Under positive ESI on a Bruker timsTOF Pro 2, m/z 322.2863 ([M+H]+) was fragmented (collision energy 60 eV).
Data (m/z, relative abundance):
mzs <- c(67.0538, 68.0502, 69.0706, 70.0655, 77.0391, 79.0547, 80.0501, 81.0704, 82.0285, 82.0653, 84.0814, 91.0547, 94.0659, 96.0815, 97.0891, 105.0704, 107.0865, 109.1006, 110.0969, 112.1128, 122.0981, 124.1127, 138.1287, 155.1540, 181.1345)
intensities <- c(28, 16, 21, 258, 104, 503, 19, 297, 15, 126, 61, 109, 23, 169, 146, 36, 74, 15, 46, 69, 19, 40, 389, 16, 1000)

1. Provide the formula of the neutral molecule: C19H35N3O
2. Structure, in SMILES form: CC1CC(C)(C)CCC1NC(=O)NC1CC2CCCC(C1)N2C
